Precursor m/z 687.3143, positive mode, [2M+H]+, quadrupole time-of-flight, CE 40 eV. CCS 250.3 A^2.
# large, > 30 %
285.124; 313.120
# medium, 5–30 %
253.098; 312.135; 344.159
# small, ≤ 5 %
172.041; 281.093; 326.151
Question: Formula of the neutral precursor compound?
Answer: C18H21N3O4
Question: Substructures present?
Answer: amide; methoxy; benzene ring; pyridine; pyrrolidine
Question: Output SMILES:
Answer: CNC(=O)C1(COC)CCCN1C(=O)c1cc2ccccc2c(=O)[nH]1
